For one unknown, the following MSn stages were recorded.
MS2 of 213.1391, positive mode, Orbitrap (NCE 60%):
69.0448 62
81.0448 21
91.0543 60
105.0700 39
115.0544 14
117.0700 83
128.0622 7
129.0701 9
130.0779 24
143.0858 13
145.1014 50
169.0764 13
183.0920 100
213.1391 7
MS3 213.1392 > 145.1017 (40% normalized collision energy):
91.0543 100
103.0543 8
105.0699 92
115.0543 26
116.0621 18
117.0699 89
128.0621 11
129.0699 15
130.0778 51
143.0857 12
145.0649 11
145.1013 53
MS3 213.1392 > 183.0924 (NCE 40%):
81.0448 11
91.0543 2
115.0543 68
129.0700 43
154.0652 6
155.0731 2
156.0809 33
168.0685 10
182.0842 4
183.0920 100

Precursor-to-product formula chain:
C14H17N2+ -(C3H4N2)-> C11H13+
C14H17N2+ -(C2H6)-> C12H11N2+
1. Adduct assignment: [M+H]+
2. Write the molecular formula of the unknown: C14H16N2
3. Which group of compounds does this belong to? Benzenoids > Indanes
4. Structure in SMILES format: CCC1(c2cnc[nH]2)Cc2ccccc2C1
5. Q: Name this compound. Atipamezole
